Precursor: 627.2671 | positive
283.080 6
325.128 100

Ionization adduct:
[2M+Na]+
Molecular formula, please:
C15H18N4O3
Molecular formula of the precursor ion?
C30H36N8NaO6+
Which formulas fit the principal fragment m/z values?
325.128 C15H18N4NaO3+; 283.080 C12H12N4NaO3+
Candidate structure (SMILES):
CC(C)OC(=O)CCNC(=O)c1cnn(-c2ccccc2)n1
Compound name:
propan-2-yl 3-[(2-phenyl-2H-1,2,3-triazol-4-yl)formamido]propanoate
Instrument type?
Bruker timsTOF Pro 2
CE:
20/40/60 eV combined
CCS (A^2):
258.9
